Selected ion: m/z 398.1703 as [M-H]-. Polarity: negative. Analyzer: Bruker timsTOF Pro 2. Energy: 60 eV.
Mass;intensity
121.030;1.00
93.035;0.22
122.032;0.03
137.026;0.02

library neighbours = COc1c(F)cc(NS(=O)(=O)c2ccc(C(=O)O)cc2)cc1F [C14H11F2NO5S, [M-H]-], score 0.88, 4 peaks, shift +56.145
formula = C19H24F3N3O3
smiles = COc1ccc(CN2CCOCC2c2c(C)nn(CC(F)(F)F)c2C)cc1O
name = 5-({3-[3,5-dimethyl-1-(2,2,2-trifluoroethyl)-1H-pyrazol-4-yl]morpholin-4-yl}methyl)-2-methoxyphenol
